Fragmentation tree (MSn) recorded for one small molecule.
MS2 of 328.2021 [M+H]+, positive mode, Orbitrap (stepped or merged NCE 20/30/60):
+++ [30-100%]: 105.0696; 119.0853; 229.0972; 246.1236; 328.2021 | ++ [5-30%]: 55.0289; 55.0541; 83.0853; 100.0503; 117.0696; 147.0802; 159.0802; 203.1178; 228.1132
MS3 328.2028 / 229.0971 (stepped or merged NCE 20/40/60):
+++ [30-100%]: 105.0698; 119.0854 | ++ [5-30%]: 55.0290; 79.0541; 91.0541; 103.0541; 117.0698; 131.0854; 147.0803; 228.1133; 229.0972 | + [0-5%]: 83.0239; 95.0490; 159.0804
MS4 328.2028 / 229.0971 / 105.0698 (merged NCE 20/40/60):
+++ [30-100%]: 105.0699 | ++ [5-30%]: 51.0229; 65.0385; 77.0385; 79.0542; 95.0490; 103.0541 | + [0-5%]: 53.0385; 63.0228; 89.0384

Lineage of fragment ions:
C19H26N3O2+, minus C6H13N gives C13H13N2O2+, minus C5H4N2O2 gives C8H9+
{"formula": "C19H25N3O2", "name": "N-cyclohexyl-2-{5-[2-(3-methylphenyl)ethyl]-1,2,4-oxadiazol-3-yl}acetamide", "smiles": "Cc1cccc(CCc2nc(CC(=O)NC3CCCCC3)no2)c1"}
